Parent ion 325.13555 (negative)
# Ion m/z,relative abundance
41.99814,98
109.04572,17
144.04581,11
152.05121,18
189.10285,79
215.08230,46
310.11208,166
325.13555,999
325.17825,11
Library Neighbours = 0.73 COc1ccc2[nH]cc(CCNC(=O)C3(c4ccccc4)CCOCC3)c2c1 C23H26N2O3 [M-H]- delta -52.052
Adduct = [M-H]-
Formula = C19H19FN2O2
Fragments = 310.11208 C18H15FN2O2-, 215.08230 C12H11N2O2-, 189.10285 C11H13N2O-, 41.99814 CNO-
Rdbe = 11
Smiles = COc1ccc2[nH]cc(CCNC(=O)Cc3ccc(F)cc3)c2c1
Instrument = Orbitrap ID-X
Collision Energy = NCE 20
